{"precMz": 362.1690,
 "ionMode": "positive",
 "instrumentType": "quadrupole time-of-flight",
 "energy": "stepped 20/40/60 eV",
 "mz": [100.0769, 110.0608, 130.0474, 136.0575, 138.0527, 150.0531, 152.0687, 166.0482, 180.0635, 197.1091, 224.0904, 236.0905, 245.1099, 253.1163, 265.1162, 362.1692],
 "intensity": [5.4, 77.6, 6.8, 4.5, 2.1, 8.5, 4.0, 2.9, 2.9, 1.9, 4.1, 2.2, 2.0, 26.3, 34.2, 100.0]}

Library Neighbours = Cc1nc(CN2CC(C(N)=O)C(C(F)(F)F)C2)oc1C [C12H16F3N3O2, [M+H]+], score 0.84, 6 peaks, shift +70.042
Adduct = [M+H]+
Neutral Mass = 361.1613
Formula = C16H22F3N3O3
Precursor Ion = C16H23F3N3O3+
Fragments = 265.1162 C11H16F3N2O2+, 253.1163 C10H16F3N2O2+, 150.0531 C6H7F3N+
Diagnostic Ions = 100.0769 = methylene-morpholinium
Smiles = Cc1nc(CN2CC(C(=O)N3CCOCC3)C(C(F)(F)F)C2)oc1C
